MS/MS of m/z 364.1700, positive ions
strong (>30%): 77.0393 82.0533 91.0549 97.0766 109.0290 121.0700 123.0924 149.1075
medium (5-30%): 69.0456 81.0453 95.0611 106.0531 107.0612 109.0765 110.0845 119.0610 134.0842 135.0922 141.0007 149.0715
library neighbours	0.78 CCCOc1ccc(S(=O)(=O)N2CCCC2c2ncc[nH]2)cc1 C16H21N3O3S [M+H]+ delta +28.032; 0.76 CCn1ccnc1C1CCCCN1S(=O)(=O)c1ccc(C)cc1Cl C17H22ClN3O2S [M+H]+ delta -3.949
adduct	[M+H]+
formula	C18H25N3O3S
fragments	149.1075 C9H13N2+, 135.0922 C8H11N2+, 123.0924 C7H11N2+, 97.0766 C5H9N2+, 91.0549 C7H7+, 82.0533 C4H6N2+, 81.0453 C4H5N2+, 77.0393 C6H5+
diagnostic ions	77.0393 = phenyl
groups	sulfonamide, benzene ring, piperidine, imidazole
smiles	CCOc1ccc(S(=O)(=O)N2CCCCC2c2nccn2CC)cc1
instrument	Bruker timsTOF Pro 2
collision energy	60 eV
ccs	186.8
